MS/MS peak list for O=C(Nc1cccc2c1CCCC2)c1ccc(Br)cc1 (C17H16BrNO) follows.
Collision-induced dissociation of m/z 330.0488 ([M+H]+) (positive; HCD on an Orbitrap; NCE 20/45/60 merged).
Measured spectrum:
# m/z intensidad asignación
330.048 1000 C17H17BrNO+
182.943 884 C7H4BrO+
172.958 55
146.096 51 C10H12N+
107.048 37 C7H7O+
312.038 22 C17H15BrN+
131.085 22 C10H11+
94.040 21
